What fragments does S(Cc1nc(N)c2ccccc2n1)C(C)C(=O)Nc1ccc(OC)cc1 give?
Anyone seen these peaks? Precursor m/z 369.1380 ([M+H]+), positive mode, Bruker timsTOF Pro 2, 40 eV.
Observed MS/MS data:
|| mz || Abund || ion ||
|| 123.0682 || 33 ||  ||
|| 129.0451 || 64 || C8H5N2+ ||
|| 159.0793 || 132 ||  ||
|| 160.0866 || 86 || C9H10N3+ ||
|| 173.0171 || 32 || C9H5N2S+ ||
|| 190.0437 || 999 || C9H8N3S+ ||
|| 218.0750 || 149 || C11H12N3S+ ||
Ion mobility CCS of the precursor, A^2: 188.0
